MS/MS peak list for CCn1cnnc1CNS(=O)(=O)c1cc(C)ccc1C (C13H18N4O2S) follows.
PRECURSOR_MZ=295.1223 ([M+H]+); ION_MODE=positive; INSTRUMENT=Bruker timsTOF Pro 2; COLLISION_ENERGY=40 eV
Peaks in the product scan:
70.040:7 77.039:13 79.054:18 82.040:4 97.051:9 98.072:10 103.054:13 105.070:100 110.072:23 125.082:6 174.103:5
